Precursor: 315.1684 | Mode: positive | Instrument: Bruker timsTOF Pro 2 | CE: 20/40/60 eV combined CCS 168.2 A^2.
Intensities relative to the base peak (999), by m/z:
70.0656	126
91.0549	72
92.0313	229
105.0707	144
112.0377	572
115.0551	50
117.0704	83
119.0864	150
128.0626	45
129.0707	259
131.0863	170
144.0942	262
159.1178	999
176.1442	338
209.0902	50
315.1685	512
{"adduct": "[M+H]+", "formula": "C16H21F3N2O", "smiles": "Cc1ccc(C)c(C2CCCN2C(=O)CNCC(F)(F)F)c1", "name": "1-[2-(2,5-dimethylphenyl)pyrrolidin-1-yl]-2-[(2,2,2-trifluoroethyl)amino]ethan-1-one"}
